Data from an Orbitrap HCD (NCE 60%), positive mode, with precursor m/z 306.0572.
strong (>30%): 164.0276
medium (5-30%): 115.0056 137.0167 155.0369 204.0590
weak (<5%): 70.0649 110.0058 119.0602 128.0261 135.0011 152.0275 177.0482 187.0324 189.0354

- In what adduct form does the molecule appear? [M+H]+
- Candidate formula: C13H12ClN5S
- Best-matching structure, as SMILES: Clc1cnn(CC2CN(c3ncnc4ccsc34)C2)c1
